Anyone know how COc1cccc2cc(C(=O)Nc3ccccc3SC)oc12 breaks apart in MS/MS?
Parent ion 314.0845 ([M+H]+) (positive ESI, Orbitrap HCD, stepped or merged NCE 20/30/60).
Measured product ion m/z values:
175.0390	999	C10H7O3+
119.0490	265	C8H7O+
117.0334	145	C8H5O+
89.0384	111	C7H5+
314.0848	75	C17H16NO3S+
91.0541	52	C7H7+
135.0440	42	C8H7O2+
166.0322	33	C8H8NOS+
97.0105	22
